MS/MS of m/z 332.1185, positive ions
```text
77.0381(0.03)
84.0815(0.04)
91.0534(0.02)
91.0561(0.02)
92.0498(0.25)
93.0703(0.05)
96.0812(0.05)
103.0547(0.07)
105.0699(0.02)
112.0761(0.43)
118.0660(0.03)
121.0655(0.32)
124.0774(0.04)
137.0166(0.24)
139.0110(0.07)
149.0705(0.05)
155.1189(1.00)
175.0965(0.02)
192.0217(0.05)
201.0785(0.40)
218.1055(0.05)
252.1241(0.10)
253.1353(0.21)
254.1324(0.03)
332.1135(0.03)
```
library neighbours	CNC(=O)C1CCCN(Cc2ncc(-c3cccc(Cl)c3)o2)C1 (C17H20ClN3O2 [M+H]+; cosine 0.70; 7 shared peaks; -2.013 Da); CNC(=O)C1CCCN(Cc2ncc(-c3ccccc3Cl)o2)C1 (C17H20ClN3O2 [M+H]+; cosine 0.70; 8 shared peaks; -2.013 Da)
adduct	[M+H]+
neutral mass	331.1103
formula	C15H17N5O2S
fragments	252.1241 C14H14N5+, 103.0547 C8H7+, 93.0703 C7H9+
smiles	Cc1cc(CNc2ccc3nnc(C)n3n2)ccc1S(C)(=O)=O
instrument	Bruker timsTOF Pro 2
collision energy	40 eV
ccs	184.1
